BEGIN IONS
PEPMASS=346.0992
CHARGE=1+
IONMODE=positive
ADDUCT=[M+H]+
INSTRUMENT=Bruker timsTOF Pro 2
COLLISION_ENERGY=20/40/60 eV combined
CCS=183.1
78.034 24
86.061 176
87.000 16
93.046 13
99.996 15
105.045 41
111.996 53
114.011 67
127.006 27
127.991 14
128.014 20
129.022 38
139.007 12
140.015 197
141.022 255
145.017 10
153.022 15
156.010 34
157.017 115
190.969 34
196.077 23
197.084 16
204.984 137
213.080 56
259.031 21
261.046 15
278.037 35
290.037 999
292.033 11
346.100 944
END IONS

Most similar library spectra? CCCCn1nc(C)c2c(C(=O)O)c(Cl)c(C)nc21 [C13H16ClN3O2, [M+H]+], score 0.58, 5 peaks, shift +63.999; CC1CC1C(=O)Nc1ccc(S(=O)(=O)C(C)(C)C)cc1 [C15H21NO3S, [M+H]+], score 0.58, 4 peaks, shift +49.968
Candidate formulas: C10H21FN3O5PS (-1.3 ppm), C14H20ClN3O3S (+1.5 ppm), C14H23Cl2F2NS (+6.6 ppm); 87 CHNOPSFCl formulas within 10 ppm
From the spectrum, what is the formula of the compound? C14H20ClN3O3S
Looking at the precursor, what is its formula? C14H21ClN3O3S+
Fragment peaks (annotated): 290.037 C10H13ClN3O3S+, 278.037 C9H13ClN3O3S+, 190.969 C5H4ClN2O2S+, 141.022 C6H6ClN2+, 105.045 C6H5N2+, 86.061 C4H8NO+
Elucidated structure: O=S(=O)(NCCC1CC1)c1cnc(N2CCOCC2)c(Cl)c1
